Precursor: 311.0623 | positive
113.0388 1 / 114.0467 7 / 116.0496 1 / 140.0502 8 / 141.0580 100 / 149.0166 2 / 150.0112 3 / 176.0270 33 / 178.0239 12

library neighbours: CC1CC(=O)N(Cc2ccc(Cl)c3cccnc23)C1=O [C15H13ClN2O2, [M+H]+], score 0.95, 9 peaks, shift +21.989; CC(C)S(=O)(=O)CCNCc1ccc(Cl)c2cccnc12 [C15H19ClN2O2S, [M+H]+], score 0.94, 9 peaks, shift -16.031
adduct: [M+H]+
candidate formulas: C7H6F4N8O2 (+0.1 ppm), C14H15ClN2O2S (+2.4 ppm), C20H7FN2O (+2.5 ppm), C7H14F3N2O6P (+2.8 ppm), C15H13F2O3P (-6.5 ppm); 83 CHNOPSFCl formulas within 10 ppm
formula: C14H15ClN2O2S
precursor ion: C14H16ClN2O2S+
rdbe: 8
smiles: O=S1(=O)CCC(NCc2ccc(Cl)c3cccnc23)C1
instrument: Bruker timsTOF Pro 2
collision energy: 60 eV
ccs: 163.3
